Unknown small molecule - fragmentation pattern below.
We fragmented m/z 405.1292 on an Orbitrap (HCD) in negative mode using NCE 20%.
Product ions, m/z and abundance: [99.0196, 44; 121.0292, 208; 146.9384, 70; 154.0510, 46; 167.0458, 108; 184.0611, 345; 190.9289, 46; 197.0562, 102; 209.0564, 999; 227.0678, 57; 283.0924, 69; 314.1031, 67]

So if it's [M-H]-, the molecule itself is 405.1292 + 1.0073 = 406.1365 Da.
Within 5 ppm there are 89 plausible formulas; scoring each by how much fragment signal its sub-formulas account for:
C13H23N6O7P -0.3 ppm, 92%
C14H23ClN6O6 -0.7 ppm, 92%
C12H19FN8O7 +1.0 ppm, 95%
C19H22N2O8 -2.8 ppm, 95%
Tie-break: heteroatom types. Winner C19H22N2O8 (-2.8 ppm, RDBE 10); runner-up C12H19FN8O7 needs more element kinds.
MS2 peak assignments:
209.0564 C9H9N2O4-, loss of C10H12O4
197.0562 C8H9N2O4-, loss of C11H12O4
184.0611 C8H10NO4-, loss of C11H11NO4
167.0458 C7H7N2O3-, loss of C12H14O5
121.0292 C7H5O2-, loss of C12H16N2O6
Name: Bicyclomycin benzoate; Formula: C19H22N2O8; SMILES: C=C1CCOC2(C(O)C(C)(O)COC(=O)c3ccccc3)NC(=O)C1(O)NC2=O
Remember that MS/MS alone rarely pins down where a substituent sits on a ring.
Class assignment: Benzoic acids and derivatives
